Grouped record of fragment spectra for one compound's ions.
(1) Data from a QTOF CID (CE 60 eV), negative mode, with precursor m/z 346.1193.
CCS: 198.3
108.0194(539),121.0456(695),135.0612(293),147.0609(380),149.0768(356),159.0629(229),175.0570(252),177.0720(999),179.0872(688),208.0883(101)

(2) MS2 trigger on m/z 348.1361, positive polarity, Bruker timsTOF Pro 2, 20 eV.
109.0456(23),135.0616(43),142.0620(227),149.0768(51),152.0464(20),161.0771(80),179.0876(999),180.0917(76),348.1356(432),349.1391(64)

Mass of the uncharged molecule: 347.1266 from 346.1193 as [M-H]-, 347.1288 from 348.1361 as [M+H]+.
Formula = C17H18FN3O4
Fragments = from the [M+H]+ precursor, 179.0876 C11H12FO+, 161.0771 C11H10F+, 149.0768 C10H10F+, 135.0616 C9H8F+
Smiles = O=C(O)Cn1ccc(NC(=O)C2(c3cccc(F)c3)CCOCC2)n1
